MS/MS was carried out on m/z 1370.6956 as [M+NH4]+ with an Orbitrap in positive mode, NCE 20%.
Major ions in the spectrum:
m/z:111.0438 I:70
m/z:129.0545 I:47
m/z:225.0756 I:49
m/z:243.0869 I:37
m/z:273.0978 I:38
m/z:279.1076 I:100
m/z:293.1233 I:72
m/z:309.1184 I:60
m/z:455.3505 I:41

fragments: 309.1184 C12H21O9+, 293.1233 C12H21O8+, 279.1076 C11H19O8+, 129.0545 C6H9O3+, 111.0438 C6H7O2+
formula: C64H104O30
groups: ester; alcohol; glycoside
smiles: C1CC2(C)C(CC=C3C4CC(C)(C)CCC4(C(=O)OC4OCC(O)C(O)C4OC4OC(C)C(OC5OC(CO)C(O)C(O)C5O)C(O)C4O)C(O)CC32C)C2(C)CCC(OC3OC(CO)C(OC4OCC(O)C(O)C4O)C(O)C3OC3OC(C)C(O)C(O)C3O)C(C)(C)C12
name: Helianthoside 2
